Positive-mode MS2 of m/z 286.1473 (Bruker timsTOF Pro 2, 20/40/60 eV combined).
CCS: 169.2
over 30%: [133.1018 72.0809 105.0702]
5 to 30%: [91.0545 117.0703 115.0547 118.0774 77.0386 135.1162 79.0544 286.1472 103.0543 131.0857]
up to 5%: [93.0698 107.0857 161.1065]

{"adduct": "[M+H]+", "fragments": "133.1018 C10H13+; 118.0774 C9H10+; 117.0703 C9H9+; 115.0547 C9H7+; 72.0809 C4H10N+", "formula": "C14H23NO3S", "rdbe": "4", "smiles": "CCC(CO)NS(=O)(=O)c1c(C)c(C)cc(C)c1C", "name": "N-(1-hydroxybutan-2-yl)-2,3,5,6-tetramethylbenzene-1-sulfonamide"}
